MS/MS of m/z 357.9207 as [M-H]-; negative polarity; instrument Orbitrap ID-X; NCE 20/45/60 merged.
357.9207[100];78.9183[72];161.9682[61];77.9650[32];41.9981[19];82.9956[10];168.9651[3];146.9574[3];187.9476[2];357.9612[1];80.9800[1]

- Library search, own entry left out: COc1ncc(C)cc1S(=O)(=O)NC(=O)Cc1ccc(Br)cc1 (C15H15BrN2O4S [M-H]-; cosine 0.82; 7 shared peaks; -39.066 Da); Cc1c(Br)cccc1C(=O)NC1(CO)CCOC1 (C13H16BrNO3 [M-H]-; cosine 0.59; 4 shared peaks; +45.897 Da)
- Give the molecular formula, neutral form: C12H10BrNO3S2
- Which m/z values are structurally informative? 78.9183 = bromide, 41.9981 = cyanate
- Ring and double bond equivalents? 8
- Molecular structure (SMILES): O=C(Cc1ccc(Br)cc1)NS(=O)(=O)c1cccs1
